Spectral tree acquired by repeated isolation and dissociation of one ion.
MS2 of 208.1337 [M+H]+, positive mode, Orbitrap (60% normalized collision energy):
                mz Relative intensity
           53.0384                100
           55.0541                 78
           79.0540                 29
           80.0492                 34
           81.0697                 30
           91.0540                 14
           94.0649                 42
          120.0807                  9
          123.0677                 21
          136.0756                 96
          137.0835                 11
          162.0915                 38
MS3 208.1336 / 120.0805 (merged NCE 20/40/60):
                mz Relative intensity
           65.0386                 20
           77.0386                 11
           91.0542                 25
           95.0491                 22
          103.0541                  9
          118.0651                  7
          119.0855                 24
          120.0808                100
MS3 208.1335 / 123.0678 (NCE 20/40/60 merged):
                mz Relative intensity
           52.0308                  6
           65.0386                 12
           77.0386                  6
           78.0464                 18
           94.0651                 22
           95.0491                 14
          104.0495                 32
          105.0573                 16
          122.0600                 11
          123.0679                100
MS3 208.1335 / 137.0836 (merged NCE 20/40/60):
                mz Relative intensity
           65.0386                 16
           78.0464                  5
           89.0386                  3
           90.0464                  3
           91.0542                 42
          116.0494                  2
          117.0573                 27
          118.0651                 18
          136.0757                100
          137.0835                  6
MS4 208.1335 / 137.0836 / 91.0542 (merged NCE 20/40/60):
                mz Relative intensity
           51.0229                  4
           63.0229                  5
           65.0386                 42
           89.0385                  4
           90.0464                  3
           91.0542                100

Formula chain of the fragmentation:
C12H18NO2+, minus C4H8O2 gives C8H10N+
C12H18NO2+, minus C5H9O gives C7H9NO+
C12H18NO2+, minus C4H7O gives C8H11NO+, minus CH4NO gives C7H7+
What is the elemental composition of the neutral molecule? C12H17NO2. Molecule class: Hydropyridines. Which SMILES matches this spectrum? Cc1cc(C2CCCCC2)n(O)c(=O)c1. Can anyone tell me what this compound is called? Ciclopirox.
